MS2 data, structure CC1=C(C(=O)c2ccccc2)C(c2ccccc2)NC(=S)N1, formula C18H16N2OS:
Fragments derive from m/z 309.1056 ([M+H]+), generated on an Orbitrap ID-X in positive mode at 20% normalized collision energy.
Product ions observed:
(77.0166,39)(CH5N2S+) (105.0334,103)(C7H5O+) (167.0854,521) (172.0756,21)(C11H10NO+) (214.0321,46)(C12H8NOS+) (233.0960,150)(C17H13O+) (250.1226,999)(C17H16NO+) (292.0790,72)(C18H14NOS+) (309.1054,401)(C18H17N2OS+)
